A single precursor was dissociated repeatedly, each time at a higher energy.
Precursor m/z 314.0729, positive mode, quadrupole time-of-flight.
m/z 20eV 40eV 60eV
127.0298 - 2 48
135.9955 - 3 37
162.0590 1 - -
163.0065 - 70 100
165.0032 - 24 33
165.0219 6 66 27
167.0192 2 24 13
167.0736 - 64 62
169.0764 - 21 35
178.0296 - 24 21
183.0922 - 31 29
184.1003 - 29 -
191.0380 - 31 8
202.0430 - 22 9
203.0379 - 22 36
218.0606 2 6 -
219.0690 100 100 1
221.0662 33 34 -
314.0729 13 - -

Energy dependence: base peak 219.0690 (C12H12ClN2+) at low CE -> 163.0065 (C8H4ClN2+) at high CE.
So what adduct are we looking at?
[M+H]+
Major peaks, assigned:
219.0690 C12H12ClN2+, 203.0379 C11H8ClN2+, 202.0430 C10H8N3S+, 191.0380 C10H8ClN2+, 184.1003 C12H12N2+, 183.0922 C12H11N2+, 169.0764 C11H9N2+, 167.0736 C12H9N+
What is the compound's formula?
C13H16ClN3O2S
What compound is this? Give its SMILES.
CS(=O)(=O)NC1CCCN(c2c(Cl)cccc2C#N)C1
